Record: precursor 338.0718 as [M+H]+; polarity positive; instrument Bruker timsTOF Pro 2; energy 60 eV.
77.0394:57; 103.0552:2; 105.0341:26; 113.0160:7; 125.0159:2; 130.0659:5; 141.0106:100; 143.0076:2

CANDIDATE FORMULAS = C17H17Cl2NO2 (+2.6 ppm), C11H17ClF4NO2P (+7.0 ppm), C11H16ClN3O7 (-9.4 ppm); 93 CHNOPSFCl formulas within 10 ppm
FORMULA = C17H17Cl2NO2
SMILES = Oc1cccc(CN2CCOC(c3ccc(Cl)cc3)C2)c1Cl
